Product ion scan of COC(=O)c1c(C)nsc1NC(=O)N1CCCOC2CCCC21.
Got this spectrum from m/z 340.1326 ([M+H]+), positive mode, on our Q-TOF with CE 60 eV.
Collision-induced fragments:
67.054 55
82.065 7
84.044 31
85.065 46
94.065 9
95.990 18
111.985 12
112.076 7
139.981 40
140.107 9
141.012 53
153.013 7
166.991 100
168.988 6
196.018 48
199.017 27
Ion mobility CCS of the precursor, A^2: 176.7
